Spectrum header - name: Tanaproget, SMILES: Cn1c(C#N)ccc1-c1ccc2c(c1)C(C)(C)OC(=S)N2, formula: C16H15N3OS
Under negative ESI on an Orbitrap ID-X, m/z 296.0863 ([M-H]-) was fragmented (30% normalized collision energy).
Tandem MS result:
41.9983 68; 57.9754 388; 73.0115 20; 220.0877 92; 221.0955 51; 222.0667 117; 223.0204 77; 234.1031 492; 236.1188 999; 238.0439 786; 253.0789 35; 268.0906 245; 281.0622 37; 296.0853 588
